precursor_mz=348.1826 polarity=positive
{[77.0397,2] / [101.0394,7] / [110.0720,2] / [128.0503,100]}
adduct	[M+H]+
formula	C20H21N5O
fragments	128.0503 C9H6N+
smiles	O=C(c1nccc2ccccc12)N1CCC(c2nnc3n2CCC3)CC1
name	1-(4-{5H,6H,7H-pyrrolo[2,1-c][1,2,4]triazol-3-yl}piperidine-1-carbonyl)isoquinoline
instrument	Bruker timsTOF Pro 2
collision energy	60 eV
ccs	180.7
